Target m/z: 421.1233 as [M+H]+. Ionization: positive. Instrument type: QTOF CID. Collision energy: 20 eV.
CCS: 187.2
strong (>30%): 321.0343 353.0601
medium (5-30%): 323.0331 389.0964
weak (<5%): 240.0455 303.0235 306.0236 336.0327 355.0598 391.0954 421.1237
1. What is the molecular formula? C20H21FN2O5S
2. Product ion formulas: 389.0964 C19H18FN2O4S+, 353.0601 C15H14FN2O5S+, 321.0343 C14H10FN2O4S+
3. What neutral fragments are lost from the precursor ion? CH4O (methanol) to 389.0964
4. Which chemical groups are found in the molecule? ester; amide; methoxy; sulfonamide; benzene ring; aryl fluoride
5. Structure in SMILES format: c1c(C(=O)Nc2ccc(F)c(C(=O)OC)c2)cccc1S(=O)(=O)NC1CCCC1
